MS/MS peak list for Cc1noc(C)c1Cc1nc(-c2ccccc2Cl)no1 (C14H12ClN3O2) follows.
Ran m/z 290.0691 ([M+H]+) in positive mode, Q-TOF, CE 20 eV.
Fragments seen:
dominant, over 30%:
110.061, 179.001, 290.070
intermediate, 5 to 30%:
68.050
minor, up to 5%:
138.056, 151.007, 153.022
